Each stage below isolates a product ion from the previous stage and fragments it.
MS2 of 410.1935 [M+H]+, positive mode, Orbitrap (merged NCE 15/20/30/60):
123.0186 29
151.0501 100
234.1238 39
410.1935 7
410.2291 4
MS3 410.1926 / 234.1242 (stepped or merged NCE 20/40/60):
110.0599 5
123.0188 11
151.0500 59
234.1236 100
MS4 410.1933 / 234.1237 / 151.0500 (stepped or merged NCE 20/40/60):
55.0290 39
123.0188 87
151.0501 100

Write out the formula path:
C20H24N7O3+, minus C8H8N4O gives C12H16N3O2+, minus C5H9N gives C7H7N2O2+
Formula	C20H23N7O3
Smiles	Cn1cc(-c2cnc(OC3CCN(C(=O)c4cnn5c4OCCC5)CC3)nc2)cn1
